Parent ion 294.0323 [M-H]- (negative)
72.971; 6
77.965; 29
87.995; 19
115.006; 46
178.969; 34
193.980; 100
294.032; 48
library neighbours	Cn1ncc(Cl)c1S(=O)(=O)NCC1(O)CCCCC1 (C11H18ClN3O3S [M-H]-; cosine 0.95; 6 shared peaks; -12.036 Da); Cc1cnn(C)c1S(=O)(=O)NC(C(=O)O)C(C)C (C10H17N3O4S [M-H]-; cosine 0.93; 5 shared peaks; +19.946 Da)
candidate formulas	C9H14ClN3O4S (+0.8 ppm), C8H6FN9OS (-1.5 ppm), C15H6F5N (-8.4 ppm); 61 CHNOPSFCl formulas within 10 ppm
formula	C9H14ClN3O4S
smiles	CC(C)C(NS(=O)(=O)c1c(Cl)cnn1C)C(=O)O
instrument	Bruker timsTOF Pro 2
collision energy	20/40/60 eV combined
ccs	163.7
